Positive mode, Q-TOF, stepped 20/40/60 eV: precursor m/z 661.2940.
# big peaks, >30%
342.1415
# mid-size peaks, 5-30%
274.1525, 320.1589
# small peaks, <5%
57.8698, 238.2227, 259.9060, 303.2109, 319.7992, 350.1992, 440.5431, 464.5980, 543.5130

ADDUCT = [2M+Na]+
FORMULA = C16H21N3O4
SMILES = c1(CC)cc(C(=O)Nc2cnn(C(C)(C)C(=O)O)c2)oc1CC
